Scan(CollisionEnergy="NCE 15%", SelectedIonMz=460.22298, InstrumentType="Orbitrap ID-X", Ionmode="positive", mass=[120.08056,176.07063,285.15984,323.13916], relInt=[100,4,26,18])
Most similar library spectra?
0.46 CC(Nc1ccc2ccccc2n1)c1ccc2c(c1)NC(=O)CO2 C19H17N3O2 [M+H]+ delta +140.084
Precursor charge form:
[M+H]+
What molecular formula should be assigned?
C27H29N3O4
Label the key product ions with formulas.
323.13916 C19H19N2O3+, 285.15984 C17H21N2O2+, 176.07063 C10H10NO2+, 120.08056 C8H10N+
Which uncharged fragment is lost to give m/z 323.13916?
C8H11NO
Any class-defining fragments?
120.08056 = phenylalanine immonium
Write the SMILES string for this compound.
CCOc1ccc(NC(=O)C(Cc2ccccc2)NC(=O)CNC(=O)c2ccc(C)cc2)cc1
